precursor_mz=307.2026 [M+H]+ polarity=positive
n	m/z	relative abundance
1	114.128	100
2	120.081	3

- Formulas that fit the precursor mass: C17H26N2O3 (+3.2 ppm), C12H27ClN6O (+6.0 ppm), C11H27N6O2P (+6.6 ppm); 15 CHNOPSFCl formulas within 10 ppm
- Proposed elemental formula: C17H26N2O3
- What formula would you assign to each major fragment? 114.128 C7H16N+
- Diagnostic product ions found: 120.081 = phenylalanine immonium
- Predicted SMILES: CNC(CC(C)(C)C)C(=O)NC(Cc1ccccc1)C(=O)O
- MS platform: Bruker timsTOF Pro 2
- Collision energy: 40 eV
